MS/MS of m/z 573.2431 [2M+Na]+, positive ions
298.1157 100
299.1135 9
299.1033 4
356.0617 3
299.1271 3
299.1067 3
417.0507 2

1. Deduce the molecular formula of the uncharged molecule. C14H17N3O3
2. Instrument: Bruker timsTOF Pro 2
3. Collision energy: 20 eV
4. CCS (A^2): 227.9
